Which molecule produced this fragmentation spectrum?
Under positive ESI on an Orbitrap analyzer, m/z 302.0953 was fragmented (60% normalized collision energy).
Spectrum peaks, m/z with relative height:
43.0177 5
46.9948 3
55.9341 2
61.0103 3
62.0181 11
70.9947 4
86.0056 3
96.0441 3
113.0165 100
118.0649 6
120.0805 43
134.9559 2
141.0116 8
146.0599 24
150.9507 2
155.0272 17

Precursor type [M+H]+; M(neutral) = 302.0953 - 1.0073 = 301.0880 Da.
Mass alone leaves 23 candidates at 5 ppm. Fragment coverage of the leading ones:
C14H17ClFNO3 -0.3 ppm, 87%
C10H16ClN7S +1.3 ppm, 90%
C15H15N3O2S -1.6 ppm, 97%
C8H12FN9OS +3.5 ppm, 97%
C7H14ClF2N7O2 +4.9 ppm, 87%
Parsimony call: C15H15N3O2S (-1.6 ppm, RDBE 10) beats C8H12FN9OS, which covers the fragments equally but needs more heteroatom kinds.
The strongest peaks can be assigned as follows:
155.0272 C6H7N2OS+, loss of C9H9NO
146.0599 C9H8NO+, loss of C6H8N2OS
141.0116 C5H5N2OS+, loss of C10H11NO
120.0805 C8H10N+, loss of C7H6N2O2S
118.0649 C8H8N+, loss of C7H8N2O2S
113.0165 C4H5N2S+, loss of C11H11NO2
43.0177 C2H3O+, loss of C13H13N3OS
Suggested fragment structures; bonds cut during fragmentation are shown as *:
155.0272 *Cc1csc(NC(C)=O)n1
146.0599 *C(=O)N1CCc2ccccc21
141.0116 *c1csc(NC(C)=O)n1
120.0805 *N1CCc2ccccc21
ID: CC(=O)Nc1nc(CC(=O)N2CCc3ccccc32)cs1  FORMULA: C15H15N3O2S
